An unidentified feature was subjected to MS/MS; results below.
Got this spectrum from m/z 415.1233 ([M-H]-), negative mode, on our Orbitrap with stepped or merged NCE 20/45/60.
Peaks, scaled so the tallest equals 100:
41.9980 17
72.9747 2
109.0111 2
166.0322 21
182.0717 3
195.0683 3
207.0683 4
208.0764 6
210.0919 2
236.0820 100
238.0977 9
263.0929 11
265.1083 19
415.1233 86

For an [M-H]- ion, the uncharged species has mass 415.1233 + 1.0073 = 416.1306 Da.
Formula: C23H20N4O2S, -0.3 ppm, RDBE 16 (one of 102 candidates at 5 ppm).
Consistent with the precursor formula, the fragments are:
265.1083 C15H13N4O-, loss of C8H6OS
263.0929 C15H11N4O-, loss of C8H8OS
236.0820 C14H10N3O-, loss of C9H9NOS
166.0322 C8H8NOS-, loss of C15H11N3O
41.9980 CNO-, loss of C22H19N3OS; cyanate
Possible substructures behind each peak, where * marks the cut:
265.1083 *N1CCc2nc3cc(-c4ccccc4)[nH]n3c(=O)c2C1
263.0929 *N1CCc2nc3cc(-c4ccccc4)[nH]n3c(=O)c2C1
166.0322 *N(*)C(=O)CSc1ccccc1
These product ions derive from O=C(CSc1ccccc1)N1CCc2nc3cc(-c4ccccc4)[nH]n3c(=O)c2C1, molecular formula C23H20N4O2S.
